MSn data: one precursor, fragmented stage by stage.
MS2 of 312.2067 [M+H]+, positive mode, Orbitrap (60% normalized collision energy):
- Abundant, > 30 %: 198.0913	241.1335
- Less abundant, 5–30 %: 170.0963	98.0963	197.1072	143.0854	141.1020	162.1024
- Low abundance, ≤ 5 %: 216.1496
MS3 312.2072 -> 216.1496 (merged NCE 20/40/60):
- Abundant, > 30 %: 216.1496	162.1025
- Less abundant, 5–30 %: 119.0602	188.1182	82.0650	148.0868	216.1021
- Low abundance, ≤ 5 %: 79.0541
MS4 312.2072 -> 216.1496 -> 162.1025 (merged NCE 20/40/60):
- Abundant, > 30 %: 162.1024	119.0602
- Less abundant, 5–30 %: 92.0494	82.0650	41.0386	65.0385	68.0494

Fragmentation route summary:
C19H26N3O+ -(C6H8O)-> C13H18N3+ -(C4H6)-> C9H12N3+
1. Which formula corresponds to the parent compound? C19H25N3O
2. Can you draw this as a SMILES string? O=C(NCCN1CCCC1)c1cc(-c2ccccc2)cn1CC
3. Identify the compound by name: 1-ETHYL-4-PHENYL-N-[2-(PYRROLIDIN-1-YL)ETHYL]-1H-PYRROLE-2-CARBOXAMIDE
